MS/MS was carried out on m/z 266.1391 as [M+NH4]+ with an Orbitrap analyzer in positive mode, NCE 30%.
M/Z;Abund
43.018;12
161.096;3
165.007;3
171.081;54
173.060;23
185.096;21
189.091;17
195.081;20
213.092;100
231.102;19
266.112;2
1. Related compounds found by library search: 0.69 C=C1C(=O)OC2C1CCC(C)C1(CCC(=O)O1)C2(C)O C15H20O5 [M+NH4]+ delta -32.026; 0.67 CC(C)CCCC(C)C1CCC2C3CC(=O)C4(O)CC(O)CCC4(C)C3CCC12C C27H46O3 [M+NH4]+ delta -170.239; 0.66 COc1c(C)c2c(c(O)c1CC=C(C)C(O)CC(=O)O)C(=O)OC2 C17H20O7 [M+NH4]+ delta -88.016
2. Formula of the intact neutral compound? C14H16O4
3. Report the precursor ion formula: C14H20NO4+
4. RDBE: 7
5. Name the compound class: 2-benzopyrans
6. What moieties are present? lactone, ketone, phenol, benzene ring
7. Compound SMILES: CC(=O)CCCC1Cc2cccc(O)c2C(=O)O1
8. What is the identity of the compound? 3-(4-Oxopentyl)-8-hydroxy-3,4-dihydro-1H-2-benzopyran-1-one
